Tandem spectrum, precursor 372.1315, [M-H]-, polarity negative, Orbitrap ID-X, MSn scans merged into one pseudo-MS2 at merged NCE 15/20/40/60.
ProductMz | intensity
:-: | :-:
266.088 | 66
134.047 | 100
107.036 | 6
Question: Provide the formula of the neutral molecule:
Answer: C17H19N5O5
Question: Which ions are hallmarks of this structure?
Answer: 134.047 = deprotonated adenine
Question: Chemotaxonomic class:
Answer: Nucleosides, nucleotides, and analogues > Purine nucleosides
Question: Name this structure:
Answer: N6-(4-Hydroxybenzyl)-adenosine
Question: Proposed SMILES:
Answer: OCC1OC(n2cnc3c(NCc4ccc(O)cc4)ncnc32)C(O)C1O
Question: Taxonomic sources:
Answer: Solanum lycopersicum, Gastrodia elata
